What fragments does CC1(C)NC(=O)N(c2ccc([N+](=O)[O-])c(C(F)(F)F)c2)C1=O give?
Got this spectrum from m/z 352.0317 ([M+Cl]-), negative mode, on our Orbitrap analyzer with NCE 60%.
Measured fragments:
41.998 434 CNO-
45.993 82 NO2-
55.019 73 C3H3O-
182.005 38
199.037 76
202.011 265
205.022 388
206.007 66
226.048 66 C11H7F3NO-
227.056 111
242.043 54 C11H7F3NO2-
273.048 999 C11H8F3N2O3-
